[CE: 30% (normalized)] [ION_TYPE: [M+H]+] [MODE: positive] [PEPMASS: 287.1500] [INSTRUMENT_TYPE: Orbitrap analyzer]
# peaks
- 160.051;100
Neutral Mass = 286.1430
Formula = C15H18N4O2
Smiles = CC1(C)OCC2CC21NC(=O)c1cnn2ccc(N)cc12
Name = 5-amino-N-{2,2-dimethyl-3-oxabicyclo[3.1.0]hexan-1-yl}pyrazolo[1,5-a]pyridine-3-carboxamide
